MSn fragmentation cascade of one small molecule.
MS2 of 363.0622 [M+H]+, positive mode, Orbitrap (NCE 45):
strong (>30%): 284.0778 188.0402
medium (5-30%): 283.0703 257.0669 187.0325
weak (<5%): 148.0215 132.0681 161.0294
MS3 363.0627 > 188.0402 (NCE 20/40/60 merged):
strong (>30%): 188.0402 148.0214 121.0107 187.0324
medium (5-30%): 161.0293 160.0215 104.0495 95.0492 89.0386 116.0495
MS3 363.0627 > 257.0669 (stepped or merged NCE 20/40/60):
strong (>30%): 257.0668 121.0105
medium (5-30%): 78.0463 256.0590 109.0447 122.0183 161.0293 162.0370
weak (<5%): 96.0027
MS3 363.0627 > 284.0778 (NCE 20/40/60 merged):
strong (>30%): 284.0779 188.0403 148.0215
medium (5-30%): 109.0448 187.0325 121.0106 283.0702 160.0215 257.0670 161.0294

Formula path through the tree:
C17H16FN2O2S2+ -(C7H8FO2S)-> C10H8N2S+
C17H16FN2O2S2+ -(CH3O2S)-> C16H13FN2S+
- Empirical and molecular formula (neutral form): C17H15FN2O2S2
- Which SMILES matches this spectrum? CS(=O)(=O)Nc1ccc(-c2csc(Cc3ccc(F)cc3)n2)cc1
